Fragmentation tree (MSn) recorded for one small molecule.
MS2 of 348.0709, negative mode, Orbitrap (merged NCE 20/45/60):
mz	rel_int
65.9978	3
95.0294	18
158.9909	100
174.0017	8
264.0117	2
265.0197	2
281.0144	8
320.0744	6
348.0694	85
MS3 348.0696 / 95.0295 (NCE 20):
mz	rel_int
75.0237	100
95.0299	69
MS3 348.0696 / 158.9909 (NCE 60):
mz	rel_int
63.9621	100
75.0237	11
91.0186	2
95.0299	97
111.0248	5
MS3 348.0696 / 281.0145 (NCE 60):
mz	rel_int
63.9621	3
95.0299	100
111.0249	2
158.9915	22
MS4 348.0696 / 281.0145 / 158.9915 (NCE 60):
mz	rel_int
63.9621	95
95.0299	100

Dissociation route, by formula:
C17H15FNO4S-, minus C11H11NO4S gives C6H4F-
C17H15FNO4S-, minus C2H8FO gives C15H7NO3S-
ADDUCT	[M-H]-
FORMULA	C17H16FNO4S
SMILES	O=S(=O)(Nc1ccc2c(c1)OC1(CCCC1)O2)c1ccc(F)cc1
NAME	4-fluoro-N-(spiro[1,3-benzodioxole-2,1'-cyclopentan]-5-yl)benzenesulfonamide
